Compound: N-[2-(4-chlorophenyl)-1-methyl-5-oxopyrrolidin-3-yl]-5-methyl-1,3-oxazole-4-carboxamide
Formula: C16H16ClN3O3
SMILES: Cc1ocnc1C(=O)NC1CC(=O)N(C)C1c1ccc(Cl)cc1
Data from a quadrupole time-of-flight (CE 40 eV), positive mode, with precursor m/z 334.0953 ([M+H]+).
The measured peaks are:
208.0533 999
110.0243 849
151.0314 229
173.0848 188
115.0550 178
116.0622 171
180.0581 124
Ion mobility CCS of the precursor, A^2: 180.9
